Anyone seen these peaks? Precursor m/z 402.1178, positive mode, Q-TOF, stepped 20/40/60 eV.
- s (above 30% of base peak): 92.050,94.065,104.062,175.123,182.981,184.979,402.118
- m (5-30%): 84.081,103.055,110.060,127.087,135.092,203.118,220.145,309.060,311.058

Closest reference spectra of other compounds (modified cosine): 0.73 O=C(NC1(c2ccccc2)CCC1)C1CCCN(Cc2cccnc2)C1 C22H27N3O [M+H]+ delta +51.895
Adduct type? [M+H]+
Elemental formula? C20H24BrN3O
Determine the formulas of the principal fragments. 182.981 C8H8Br+, 175.123 C11H15N2+, 104.062 C8H8+, 94.065 C6H8N+, 92.050 C6H6N+
Loss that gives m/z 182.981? C12H17N3O
Characteristic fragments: 84.081 = tetrahydropyridinium (piperidine type)
Groups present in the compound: amide, tertiary amine, benzene ring, pyridine, piperidine, aryl bromide
Can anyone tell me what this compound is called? N-[1-(4-bromophenyl)ethyl]-1-[(pyridin-3-yl)methyl]piperidine-3-carboxamide
Q: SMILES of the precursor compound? CC(NC(=O)C1CCCN(Cc2cccnc2)C1)c1ccc(Br)cc1
